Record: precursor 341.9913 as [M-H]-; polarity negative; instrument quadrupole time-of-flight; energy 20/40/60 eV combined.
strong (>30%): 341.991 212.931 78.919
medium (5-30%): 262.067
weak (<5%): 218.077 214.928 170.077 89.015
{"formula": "C12H14BrN3O2S", "groups": "amide; furan; aryl bromide", "smiles": "CCC(CC)c1nnc(NC(=O)c2ccc(Br)o2)s1"}
